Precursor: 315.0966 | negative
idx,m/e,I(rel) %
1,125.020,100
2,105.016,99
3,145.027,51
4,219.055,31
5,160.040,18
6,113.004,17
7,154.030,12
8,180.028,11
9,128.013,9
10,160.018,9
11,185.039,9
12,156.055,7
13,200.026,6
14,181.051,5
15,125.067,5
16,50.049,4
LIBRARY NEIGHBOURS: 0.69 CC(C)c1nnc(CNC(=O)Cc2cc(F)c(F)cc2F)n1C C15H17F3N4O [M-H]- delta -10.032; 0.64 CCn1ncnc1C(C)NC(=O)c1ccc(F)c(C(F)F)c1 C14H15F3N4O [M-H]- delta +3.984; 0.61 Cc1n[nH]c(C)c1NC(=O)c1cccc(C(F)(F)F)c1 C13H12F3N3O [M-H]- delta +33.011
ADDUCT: [M-H]-
FORMULA: C14H15F3N2O3
PRECURSOR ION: C14H14F3N2O3-
GROUPS: amide, alcohol, benzene ring, piperidine, aryl fluoride
SMILES: NC(=O)C1(O)CCN(C(=O)c2ccc(F)c(C(F)F)c2)CC1
NAME: 1-[3-(difluoromethyl)-4-fluorobenzoyl]-4-hydroxypiperidine-4-carboxamide
INSTRUMENT: Bruker timsTOF Pro 2
COLLISION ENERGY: 60 eV
CCS: 175.5
